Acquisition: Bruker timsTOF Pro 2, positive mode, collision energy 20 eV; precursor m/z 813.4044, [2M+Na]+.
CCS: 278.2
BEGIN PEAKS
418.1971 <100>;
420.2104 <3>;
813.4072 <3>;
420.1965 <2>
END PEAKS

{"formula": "C20H25N7O2", "fragments": "418.1971 C20H25N7NaO2+"}
